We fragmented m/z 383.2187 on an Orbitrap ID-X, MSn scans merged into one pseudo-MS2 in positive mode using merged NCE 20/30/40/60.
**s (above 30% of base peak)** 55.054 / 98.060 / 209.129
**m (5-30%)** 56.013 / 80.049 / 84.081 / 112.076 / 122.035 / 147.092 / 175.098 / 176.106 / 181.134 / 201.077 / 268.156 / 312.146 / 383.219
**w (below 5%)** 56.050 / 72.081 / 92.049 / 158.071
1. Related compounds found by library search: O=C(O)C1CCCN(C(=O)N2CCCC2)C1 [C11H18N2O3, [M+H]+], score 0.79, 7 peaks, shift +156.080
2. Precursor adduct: [M+H]+
3. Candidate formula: C20H26N6O2
4. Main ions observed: 268.156 C15H18N5+; 209.129 C11H17N2O2+; 98.060 C5H8NO+; 84.081 C5H10N+; 55.054 C4H7+
5. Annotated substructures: amide; urea; pyridine; piperidine; pyrrolidine; pyrazole
6. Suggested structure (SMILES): O=C(Nc1cnn(Cc2ccncc2)c1)C1CCCN(C(=O)N2CCCC2)C1
